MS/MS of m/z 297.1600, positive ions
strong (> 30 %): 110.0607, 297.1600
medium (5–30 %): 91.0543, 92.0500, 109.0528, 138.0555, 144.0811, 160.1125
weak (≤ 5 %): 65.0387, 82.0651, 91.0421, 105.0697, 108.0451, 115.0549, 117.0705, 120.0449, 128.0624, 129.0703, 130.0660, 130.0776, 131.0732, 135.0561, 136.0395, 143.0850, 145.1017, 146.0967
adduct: [M+H]+
formula: C18H20N2O2
fragments: 160.1125 C11H14N+; 144.0811 C10H10N+; 138.0555 C7H8NO2+; 110.0607 C6H8NO+; 109.0528 C6H7NO+; 92.0500 C6H6N+; 91.0543 C7H7+; 82.0651 C5H8N+
diagnostic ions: 91.0543 = benzyl/tropylium
rdbe: 10
groups: amide; benzene ring; pyridine
smiles: Cc1cc(C(=O)N2Cc3ccccc3C(C)(C)C2)cc(O)n1
instrument: Bruker timsTOF Pro 2
collision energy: stepped 20/40/60 eV
ccs: 177.8
